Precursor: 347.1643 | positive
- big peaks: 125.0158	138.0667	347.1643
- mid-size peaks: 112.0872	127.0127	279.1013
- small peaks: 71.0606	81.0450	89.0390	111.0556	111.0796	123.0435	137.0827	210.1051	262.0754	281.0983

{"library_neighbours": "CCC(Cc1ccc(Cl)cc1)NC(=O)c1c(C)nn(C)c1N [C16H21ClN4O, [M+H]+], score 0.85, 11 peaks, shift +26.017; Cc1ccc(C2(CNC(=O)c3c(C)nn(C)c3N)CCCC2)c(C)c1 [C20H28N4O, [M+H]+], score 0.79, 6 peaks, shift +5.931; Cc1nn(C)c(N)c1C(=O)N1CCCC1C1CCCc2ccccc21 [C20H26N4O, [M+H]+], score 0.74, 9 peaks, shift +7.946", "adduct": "[M+H]+", "neutral_mass": "346.1560", "formula": "C18H23ClN4O", "diagnostic_ions": "125.0158 = chlorobenzyl", "smiles": "Cc1nn(C)c(N)c1C(=O)N(Cc1ccccc1Cl)C1CCCC1", "instrument": "Bruker timsTOF Pro 2", "collision_energy": "stepped 20/40/60 eV", "ccs": "181.0"}
